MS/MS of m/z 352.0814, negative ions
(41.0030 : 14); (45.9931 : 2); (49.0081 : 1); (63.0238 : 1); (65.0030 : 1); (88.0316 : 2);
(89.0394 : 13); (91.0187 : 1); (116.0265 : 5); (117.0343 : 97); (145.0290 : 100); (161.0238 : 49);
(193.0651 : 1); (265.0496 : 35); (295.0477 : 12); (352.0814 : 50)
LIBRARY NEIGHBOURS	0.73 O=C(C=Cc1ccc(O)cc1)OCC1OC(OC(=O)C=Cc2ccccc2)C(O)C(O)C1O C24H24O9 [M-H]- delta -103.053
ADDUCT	[M-H]-
FORMULA	C19H15NO6
NAME	Acenocoumarol
SMILES	CC(=O)CC(c1ccc([N+](=O)[O-])cc1)c1c(O)c2ccccc2oc1=O
INSTRUMENT	Orbitrap ID-X, MSn scans merged into one pseudo-MS2
COLLISION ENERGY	NCE 20/40/45/60 merged
